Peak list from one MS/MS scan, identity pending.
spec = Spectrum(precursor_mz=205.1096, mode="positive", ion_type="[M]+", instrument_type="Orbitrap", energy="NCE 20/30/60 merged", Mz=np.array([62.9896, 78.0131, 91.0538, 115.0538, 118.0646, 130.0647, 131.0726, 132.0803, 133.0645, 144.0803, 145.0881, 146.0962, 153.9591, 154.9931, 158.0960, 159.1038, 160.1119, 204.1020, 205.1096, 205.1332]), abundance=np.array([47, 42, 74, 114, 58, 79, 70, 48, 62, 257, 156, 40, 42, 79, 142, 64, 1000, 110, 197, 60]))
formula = C12H15NO2
smiles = CN(C)c1ccc(C2(C(=O)O)CC2)cc1
